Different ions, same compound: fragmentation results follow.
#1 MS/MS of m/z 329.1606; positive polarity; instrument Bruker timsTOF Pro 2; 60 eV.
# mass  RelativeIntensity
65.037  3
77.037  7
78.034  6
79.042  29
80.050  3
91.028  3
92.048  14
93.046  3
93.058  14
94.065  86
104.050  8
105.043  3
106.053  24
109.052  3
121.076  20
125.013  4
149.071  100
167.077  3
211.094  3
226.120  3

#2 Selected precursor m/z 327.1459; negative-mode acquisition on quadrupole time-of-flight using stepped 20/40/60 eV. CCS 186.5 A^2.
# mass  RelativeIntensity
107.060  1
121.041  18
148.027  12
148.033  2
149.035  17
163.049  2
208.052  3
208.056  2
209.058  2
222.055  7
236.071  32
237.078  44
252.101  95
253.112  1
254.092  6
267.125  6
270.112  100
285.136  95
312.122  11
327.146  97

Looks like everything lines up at 328.1533 from 329.1606 as [M+H]+; 328.1532 from 327.1459 as [M-H]- neutral.
- What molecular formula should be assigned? C17H20N4O3
- Main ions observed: from the [M-H]- precursor, 312.122 C16H16N4O3-, 285.136 C15H17N4O2-, 267.125 C15H15N4O-, 254.092 C14H12N3O2-, 121.041 C6H5N2O-
- Give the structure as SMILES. COc1ccc(NC(C)=O)c(NC(=O)c2ccc(N(C)C)nc2)c1
